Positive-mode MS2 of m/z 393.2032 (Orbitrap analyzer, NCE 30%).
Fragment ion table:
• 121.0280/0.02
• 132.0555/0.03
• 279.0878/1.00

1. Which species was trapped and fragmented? [M+H]+
2. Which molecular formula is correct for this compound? C21H24N6O2
3. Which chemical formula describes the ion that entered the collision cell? C21H25N6O2+
4. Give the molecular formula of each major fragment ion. 279.0878 C15H11N4O2+
5. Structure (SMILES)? CCN1CCN(C(=O)c2ccc(NC(=O)c3nc(C)nc4[nH]ccc34)cc2)CC1
